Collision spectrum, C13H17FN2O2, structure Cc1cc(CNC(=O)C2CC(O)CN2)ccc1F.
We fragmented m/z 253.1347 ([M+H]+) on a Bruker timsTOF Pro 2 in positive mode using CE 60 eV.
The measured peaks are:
m/z,intensidad,asignación
68.050,0.16,C4H6N+
77.039,0.55,C6H5+
83.029,0.07,
86.060,0.38,C4H8NO+
95.029,0.05,C6H4F+
97.045,0.19,C6H6F+
101.039,0.06,C8H5+
102.046,0.03,C8H6+
103.055,0.43,C8H7+
121.045,0.06,C8H6F+
122.052,0.03,C8H7F+
123.061,1.00,C8H8F+
